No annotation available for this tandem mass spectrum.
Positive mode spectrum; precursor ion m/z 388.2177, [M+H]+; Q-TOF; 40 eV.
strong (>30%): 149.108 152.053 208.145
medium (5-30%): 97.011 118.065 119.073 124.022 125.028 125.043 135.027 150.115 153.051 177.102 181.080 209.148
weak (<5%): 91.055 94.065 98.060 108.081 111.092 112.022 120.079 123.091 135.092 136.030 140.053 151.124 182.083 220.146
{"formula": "C20H29N5OS", "smiles": "Cc1nn(C)c(C)c1C1C(CNCc2cnc(C3CCC3)s2)CC(=O)N1C"}
